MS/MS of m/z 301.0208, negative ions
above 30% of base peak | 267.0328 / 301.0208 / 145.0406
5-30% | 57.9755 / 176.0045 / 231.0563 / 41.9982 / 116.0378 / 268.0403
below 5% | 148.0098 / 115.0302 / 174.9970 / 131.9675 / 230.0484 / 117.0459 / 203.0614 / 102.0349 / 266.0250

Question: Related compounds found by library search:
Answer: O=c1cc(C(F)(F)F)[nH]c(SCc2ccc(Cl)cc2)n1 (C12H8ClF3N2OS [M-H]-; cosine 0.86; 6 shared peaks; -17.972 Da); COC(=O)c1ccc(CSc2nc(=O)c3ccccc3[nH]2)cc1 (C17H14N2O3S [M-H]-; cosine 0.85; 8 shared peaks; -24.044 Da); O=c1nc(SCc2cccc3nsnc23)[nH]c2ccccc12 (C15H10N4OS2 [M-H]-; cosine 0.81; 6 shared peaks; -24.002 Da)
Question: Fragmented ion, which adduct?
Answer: [M-H]-
Question: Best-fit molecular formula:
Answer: C15H11ClN2OS
Question: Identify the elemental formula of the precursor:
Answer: C15H10ClN2OS-
Question: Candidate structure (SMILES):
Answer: O=c1nc(SCc2cccc(Cl)c2)[nH]c2ccccc12
Question: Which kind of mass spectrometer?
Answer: Orbitrap ID-X, MSn scans merged into one pseudo-MS2
Question: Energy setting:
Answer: merged NCE 20/40/45/60
